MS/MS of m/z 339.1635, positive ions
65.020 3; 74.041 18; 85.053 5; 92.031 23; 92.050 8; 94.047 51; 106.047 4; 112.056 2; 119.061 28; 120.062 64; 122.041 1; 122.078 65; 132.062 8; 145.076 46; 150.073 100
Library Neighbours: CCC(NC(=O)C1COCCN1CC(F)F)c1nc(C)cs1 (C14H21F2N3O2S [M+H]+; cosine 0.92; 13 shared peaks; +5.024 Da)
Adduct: [M+H]+
Formula: C16H20F2N4O2
Rdbe: 8
Smiles: Cc1cccn2cc(CNC(=O)C3COCCN3CC(F)F)nc12
Instrument: Bruker timsTOF Pro 2
Collision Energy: 60 eV
Ccs: 175.9
